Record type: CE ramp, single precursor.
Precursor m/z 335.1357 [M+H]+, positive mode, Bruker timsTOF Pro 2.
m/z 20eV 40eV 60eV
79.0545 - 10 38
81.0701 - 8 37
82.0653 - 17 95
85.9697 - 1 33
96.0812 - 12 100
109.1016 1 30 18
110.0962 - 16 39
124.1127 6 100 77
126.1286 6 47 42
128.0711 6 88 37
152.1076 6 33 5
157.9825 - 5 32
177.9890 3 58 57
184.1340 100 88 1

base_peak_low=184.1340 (C10H18NO2+); base_peak_high=96.0812 (C6H10N+)
Composition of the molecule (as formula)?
C13H20F2N4O2S
What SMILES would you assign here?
CCCC1(COC)CCCN1C(=O)Nc1nnc(C(F)F)s1
Best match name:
N-[5-(difluoromethyl)-1,3,4-thiadiazol-2-yl]-2-(methoxymethyl)-2-propylpyrrolidine-1-carboxamide
